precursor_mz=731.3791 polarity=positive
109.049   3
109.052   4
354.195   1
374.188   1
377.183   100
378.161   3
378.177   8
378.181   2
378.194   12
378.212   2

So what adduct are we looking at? [2M+Na]+
Mass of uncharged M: 354.1943
Elemental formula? C21H26N2O3
For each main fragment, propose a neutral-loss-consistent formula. 377.183 C21H26N2NaO3+
MS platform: Bruker timsTOF Pro 2
CE: 60 eV
CCS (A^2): 263.7
